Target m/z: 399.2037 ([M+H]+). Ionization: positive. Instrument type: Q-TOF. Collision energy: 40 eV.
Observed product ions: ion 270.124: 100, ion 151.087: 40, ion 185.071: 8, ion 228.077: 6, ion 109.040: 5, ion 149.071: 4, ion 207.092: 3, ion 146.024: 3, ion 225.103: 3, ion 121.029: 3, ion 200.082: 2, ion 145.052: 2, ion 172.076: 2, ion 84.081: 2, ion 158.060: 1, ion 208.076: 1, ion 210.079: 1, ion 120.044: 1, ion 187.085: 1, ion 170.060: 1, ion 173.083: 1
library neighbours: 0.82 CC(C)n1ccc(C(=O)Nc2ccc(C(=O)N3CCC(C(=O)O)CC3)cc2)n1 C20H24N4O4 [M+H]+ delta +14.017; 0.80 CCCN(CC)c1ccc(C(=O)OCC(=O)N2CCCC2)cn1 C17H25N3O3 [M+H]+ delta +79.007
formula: C21H26N4O4
fragments: 270.124 C15H16N3O2+, 185.071 C11H9N2O+, 151.087 C8H11N2O+
smiles: c1c(NC(=O)c2cn(C(C)C)nc2C)cccc1C(=O)N1CCCCC1C(=O)O
